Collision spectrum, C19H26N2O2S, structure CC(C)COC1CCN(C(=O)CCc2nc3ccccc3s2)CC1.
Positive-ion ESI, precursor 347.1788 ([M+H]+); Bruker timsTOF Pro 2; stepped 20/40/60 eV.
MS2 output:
190.0331:999[C10H8NOS+] 162.0380:303[C9H8NS+] 148.0222:285[C8H6NS+] 347.1794:116[C19H27N2O2S+] 109.0110:77 192.0297:55
Collision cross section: 190.7
